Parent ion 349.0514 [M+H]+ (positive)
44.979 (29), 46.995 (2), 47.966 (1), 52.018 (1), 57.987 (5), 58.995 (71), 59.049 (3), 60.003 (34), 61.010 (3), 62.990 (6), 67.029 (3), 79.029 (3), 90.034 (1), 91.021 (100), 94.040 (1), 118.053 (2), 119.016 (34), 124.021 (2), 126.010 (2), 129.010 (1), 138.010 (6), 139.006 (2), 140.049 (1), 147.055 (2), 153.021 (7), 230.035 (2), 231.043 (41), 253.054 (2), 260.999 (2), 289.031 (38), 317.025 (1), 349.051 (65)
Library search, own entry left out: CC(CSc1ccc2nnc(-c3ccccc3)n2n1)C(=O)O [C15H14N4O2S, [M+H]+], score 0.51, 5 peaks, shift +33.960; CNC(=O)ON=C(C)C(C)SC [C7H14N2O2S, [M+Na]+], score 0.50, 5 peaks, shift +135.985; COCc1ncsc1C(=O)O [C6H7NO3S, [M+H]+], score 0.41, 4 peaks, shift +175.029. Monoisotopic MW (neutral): 348.0448. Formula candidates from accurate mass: C10H14Cl2N8S (+0.6 ppm), C11H18ClFO7S (-1.3 ppm), C15H13ClN4O2S (-1.9 ppm); 61 CHNOPSFCl formulas within 5 ppm. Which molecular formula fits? C15H13ClN4O2S. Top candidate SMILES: COC(=O)C(C)Sc1ccc2nnc(-c3ccc(Cl)cc3)n2n1. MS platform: Orbitrap ID-X, MSn scans merged into one pseudo-MS2. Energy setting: NCE 20/30/40/60 merged.
